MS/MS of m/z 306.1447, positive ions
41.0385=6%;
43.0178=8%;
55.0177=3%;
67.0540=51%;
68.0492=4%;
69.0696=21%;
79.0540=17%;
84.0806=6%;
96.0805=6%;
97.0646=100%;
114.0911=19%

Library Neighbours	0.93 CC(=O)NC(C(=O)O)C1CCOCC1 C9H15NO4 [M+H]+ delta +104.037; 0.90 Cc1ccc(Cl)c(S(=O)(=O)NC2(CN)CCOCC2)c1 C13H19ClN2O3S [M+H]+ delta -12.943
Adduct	[M+H]+
Neutral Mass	305.1376
Candidate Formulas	C13H21F2N3OS (+0.3 ppm), C15H19N3O4 (-0.4 ppm), C15H25ClFNS (-2.0 ppm); 14 CHNOPSFCl formulas within 5 ppm
Formula	C15H19N3O4
Precursor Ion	C15H20N3O4+
Groups	amide; lactam; primary amine; benzene ring
Smiles	NC(C(=O)Nc1ccc2c(c1)OCC(=O)N2)C1CCOCC1
Instrument	Orbitrap ID-X
Collision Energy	60% (normalized)
